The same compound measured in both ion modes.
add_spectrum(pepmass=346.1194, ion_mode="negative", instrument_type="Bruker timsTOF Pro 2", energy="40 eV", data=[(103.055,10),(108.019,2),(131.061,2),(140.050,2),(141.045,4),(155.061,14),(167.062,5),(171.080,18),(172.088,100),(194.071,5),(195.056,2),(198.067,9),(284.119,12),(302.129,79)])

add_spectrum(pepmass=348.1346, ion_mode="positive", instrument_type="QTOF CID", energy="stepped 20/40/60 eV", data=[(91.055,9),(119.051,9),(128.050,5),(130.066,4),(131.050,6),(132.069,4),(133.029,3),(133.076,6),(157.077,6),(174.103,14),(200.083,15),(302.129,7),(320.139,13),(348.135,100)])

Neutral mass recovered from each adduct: 347.1267 from 346.1194 as [M-H]-, 347.1273 from 348.1346 as [M+H]+.
What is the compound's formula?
C20H17N3O3
What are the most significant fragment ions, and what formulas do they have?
from the [M-H]- precursor, 302.129 C19H16N3O-; 284.119 C19H14N3-; 172.088 C10H10N3-; 155.061 C10H7N2-; 103.055 C8H7-
Any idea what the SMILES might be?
Cc1ccccc1-n1nccc1NC(=O)C1Cc2ccccc2C(=O)O1
